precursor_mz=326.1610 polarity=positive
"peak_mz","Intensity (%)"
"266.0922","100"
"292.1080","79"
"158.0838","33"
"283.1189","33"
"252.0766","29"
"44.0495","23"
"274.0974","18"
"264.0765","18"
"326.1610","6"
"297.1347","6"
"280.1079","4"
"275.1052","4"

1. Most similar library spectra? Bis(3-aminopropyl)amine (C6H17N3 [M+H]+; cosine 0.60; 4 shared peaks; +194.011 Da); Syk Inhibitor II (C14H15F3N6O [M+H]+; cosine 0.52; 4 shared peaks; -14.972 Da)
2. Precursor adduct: [M+H]+
3. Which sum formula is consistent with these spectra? C17H19N5O2
4. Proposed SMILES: NCCNc1ccc(NCCN)c2c1C(=O)c1ccncc1C2=O
5. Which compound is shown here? Pixantrone
6. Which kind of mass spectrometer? Orbitrap ID-X
7. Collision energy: NCE 30
